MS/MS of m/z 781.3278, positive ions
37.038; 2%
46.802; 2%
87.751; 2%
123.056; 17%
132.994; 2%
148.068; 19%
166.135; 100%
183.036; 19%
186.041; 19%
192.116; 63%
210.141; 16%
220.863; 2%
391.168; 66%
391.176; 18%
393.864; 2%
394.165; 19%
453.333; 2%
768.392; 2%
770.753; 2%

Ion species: [2M+H]+
So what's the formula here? C20H24ClFN4O
Precursor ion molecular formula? C40H49Cl2F2N8O2+
Fragment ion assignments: 123.056 C6H7N2O+
Can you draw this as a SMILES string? Cn1nccc1C1CCCN(C(=O)NCC2(c3ccc(F)cc3Cl)CC2)C1
Which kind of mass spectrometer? Bruker timsTOF Pro 2
Which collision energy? 60 eV
Collision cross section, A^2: 265.4
